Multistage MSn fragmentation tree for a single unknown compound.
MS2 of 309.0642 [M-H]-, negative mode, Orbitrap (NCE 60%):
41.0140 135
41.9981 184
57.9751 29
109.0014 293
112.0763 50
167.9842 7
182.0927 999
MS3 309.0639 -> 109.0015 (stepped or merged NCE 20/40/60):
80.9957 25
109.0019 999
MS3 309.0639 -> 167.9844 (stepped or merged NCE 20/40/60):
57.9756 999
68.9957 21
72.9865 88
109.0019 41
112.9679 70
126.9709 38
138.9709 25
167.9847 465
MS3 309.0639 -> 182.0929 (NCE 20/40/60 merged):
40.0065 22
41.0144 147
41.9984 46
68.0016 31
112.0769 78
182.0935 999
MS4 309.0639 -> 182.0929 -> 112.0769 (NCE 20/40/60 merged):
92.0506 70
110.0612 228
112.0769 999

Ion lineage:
C10H12F3N4O2S- -(C7H11NO2)-> C3HF3N3S-
1. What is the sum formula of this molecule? C10H13F3N4O2S
2. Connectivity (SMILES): O=C(Nc1nnc(C(F)(F)F)s1)N1CCC(CO)CC1
